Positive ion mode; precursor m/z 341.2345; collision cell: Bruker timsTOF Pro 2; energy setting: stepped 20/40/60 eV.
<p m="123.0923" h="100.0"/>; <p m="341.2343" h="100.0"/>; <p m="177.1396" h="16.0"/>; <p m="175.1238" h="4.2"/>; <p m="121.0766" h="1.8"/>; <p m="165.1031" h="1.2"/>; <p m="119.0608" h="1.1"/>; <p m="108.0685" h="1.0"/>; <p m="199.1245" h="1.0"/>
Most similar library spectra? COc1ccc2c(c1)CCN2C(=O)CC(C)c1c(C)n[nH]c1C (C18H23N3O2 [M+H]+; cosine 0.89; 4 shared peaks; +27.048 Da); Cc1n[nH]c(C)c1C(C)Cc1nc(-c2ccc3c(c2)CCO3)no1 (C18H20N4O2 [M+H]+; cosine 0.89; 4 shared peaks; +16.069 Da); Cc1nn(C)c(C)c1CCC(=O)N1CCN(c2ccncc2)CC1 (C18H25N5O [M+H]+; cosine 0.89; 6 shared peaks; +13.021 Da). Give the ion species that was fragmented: [M+H]+. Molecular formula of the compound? C20H28N4O. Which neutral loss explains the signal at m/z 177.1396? C9H12N2O. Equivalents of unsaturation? 9. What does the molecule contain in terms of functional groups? amide; aniline nitrogen; benzene ring; piperidine; pyrazole. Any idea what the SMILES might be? C1CCCN(c2ccccc2NC(=O)CCc2c(C)nn(C)c2C)C1.
